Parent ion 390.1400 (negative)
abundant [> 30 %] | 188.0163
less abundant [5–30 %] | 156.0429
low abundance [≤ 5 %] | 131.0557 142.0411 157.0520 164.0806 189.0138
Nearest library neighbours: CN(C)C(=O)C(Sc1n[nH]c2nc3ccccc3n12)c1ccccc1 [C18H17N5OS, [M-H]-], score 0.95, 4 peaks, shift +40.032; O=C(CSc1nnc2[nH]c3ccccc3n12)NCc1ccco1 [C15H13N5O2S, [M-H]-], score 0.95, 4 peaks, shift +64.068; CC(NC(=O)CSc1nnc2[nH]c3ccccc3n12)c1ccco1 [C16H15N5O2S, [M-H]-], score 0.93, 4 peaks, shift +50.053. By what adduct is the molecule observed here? [M-H]-. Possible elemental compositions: C11H30N5O4PS2 (-1.0 ppm), C21H21N5OS (+1.5 ppm), C15H32Cl2NO4P (+6.8 ppm); 108 CHNOPSFCl formulas within 10 ppm. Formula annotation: C21H21N5OS. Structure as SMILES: O=C(C(Sc1nnc2[nH]c3ccccc3n12)c1ccccc1)N1CCCCC1. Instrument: Bruker timsTOF Pro 2. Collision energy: 60 eV. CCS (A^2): 195.3.
